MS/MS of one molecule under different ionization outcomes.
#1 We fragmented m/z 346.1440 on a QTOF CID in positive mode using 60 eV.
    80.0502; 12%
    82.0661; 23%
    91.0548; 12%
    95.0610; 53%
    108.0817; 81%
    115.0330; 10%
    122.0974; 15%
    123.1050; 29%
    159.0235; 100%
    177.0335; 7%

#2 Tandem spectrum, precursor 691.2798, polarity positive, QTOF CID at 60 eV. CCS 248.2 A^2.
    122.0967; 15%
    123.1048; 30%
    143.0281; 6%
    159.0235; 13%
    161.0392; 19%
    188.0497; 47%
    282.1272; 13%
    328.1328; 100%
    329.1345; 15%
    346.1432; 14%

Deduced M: 345.1367 from 346.1440 as [M+H]+; 345.1363 from 691.2798 as [2M+H]+.
{"formula": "C14H23N3O5S", "fragments": "from the [M+H]+ precursor, 123.1050 C8H13N+, 122.0974 C8H12N+, 95.0610 C5H7N2+, 91.0548 C7H7+, 82.0661 C5H8N+", "smiles": "Cc1nc(S(=O)(=O)N2CCC(O)(C(C)(C)C(=O)O)CC2)cn1C"}
